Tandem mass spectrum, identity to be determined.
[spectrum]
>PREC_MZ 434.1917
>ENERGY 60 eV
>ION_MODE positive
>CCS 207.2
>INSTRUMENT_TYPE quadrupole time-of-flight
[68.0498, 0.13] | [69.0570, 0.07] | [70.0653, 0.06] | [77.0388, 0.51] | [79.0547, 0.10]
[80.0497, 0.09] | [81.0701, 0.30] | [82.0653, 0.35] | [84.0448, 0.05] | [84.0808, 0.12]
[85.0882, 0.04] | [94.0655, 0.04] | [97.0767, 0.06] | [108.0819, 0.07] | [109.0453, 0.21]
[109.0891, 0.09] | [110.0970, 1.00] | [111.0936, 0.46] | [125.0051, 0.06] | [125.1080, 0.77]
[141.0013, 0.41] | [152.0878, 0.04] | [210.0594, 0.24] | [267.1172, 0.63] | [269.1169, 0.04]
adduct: [M+H]+
formula: C22H28FN3O3S
smiles: CC(C(=O)N(C)Cc1cccc(F)c1)N1CCC(NS(=O)(=O)c2ccccc2)CC1
name: 2-(4-benzenesulfonamidopiperidin-1-yl)-N-[(3-fluorophenyl)methyl]-N-methylpropanamide
